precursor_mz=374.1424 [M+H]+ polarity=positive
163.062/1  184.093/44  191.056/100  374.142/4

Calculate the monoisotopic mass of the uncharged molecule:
373.1350
Candidate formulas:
C18H17F2N5O2 (+0.2 ppm), C10H19ClF3N9O (-0.5 ppm), C20H23NO4S (+0.9 ppm); 44 CHNOPSFCl formulas within 5 ppm
Anyone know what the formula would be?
C18H17F2N5O2
Report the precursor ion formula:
C18H18F2N5O2+
Top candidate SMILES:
c12ncn(CC(=O)N3CCC(c4c(F)cccc4F)C3)c(=O)c1cnn2C
Instrument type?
Orbitrap ID-X
Which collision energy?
15% (normalized)
